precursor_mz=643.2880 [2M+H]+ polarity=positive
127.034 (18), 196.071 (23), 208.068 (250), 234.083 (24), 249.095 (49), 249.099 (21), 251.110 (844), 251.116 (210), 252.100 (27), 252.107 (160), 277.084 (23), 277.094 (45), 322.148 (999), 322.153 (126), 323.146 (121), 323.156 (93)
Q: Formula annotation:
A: C15H17F2N5O
Q: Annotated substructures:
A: urea, benzene ring, aryl fluoride
Q: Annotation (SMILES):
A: CCNC(=O)N1CCn2c(Cc3c(F)cccc3F)nnc2C1
Q: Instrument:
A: Bruker timsTOF Pro 2
Q: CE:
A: 60 eV
Q: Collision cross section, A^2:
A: 245.2
